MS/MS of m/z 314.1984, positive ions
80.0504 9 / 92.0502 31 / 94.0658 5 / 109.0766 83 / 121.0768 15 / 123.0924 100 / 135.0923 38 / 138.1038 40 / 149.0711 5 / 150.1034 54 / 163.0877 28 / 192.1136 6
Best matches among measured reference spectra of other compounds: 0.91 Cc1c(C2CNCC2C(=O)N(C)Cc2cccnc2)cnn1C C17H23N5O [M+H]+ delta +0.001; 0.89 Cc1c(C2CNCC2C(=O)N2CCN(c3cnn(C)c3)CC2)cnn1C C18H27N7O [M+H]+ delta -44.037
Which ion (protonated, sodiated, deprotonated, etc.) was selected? [M+H]+
Candidate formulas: C17H23N5O (+2.8 ppm), C12H29FN3O3P (-6.2 ppm), C12H23F4N5 (+6.9 ppm), C11H28ClN5O3 (+9.8 ppm); 16 CHNOPSFCl formulas within 10 ppm
Formula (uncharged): C17H23N5O
Suggested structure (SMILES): Cc1c(C2CNCC2C(=O)N(C)Cc2ccccn2)cnn1C
Which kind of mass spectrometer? Bruker timsTOF Pro 2
Energy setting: 40 eV
CCS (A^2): 177.6
